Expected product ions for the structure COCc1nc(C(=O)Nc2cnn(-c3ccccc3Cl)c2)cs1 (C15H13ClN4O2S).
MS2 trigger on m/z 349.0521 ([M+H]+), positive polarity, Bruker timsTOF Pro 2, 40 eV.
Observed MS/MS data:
major | 156.0126
moderate | 126.0018 174.0232
minor | 98.0066 220.0282 284.0467 317.0263 331.0422
Ion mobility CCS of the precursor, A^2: 185.1
